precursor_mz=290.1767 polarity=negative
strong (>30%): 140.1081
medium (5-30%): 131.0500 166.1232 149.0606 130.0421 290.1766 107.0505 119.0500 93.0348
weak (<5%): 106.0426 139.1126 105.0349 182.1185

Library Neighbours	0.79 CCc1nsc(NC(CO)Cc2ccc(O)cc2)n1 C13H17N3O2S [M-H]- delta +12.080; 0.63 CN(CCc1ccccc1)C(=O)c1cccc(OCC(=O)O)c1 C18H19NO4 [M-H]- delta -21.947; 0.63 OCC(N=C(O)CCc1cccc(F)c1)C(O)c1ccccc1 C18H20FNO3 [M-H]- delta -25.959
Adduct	[M-H]-
Formula	C17H25NO3
Smiles	O=C(NC(CO)Cc1ccc(O)cc1)C1CCCCCC1
Instrument	Bruker timsTOF Pro 2
Collision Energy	40 eV
Ccs	173.7
